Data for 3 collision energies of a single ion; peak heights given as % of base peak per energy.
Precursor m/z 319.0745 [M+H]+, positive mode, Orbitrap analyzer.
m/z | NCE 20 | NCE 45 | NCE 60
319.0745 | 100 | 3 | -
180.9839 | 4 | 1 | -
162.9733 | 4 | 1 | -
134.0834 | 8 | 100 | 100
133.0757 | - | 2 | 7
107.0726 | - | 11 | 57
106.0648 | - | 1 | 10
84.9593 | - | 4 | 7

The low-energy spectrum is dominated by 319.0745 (C15H15N2O4S+), the high-energy spectrum by 134.0834 (C8H10N2+).
fragments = 134.0834 C8H10N2+; 107.0726 C7H9N+; 106.0648 C7H8N+
formula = C15H14N2O4S
smiles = O1COc2c1cccc2S(=O)(=O)Nc1cnc2c(c1)CCC2
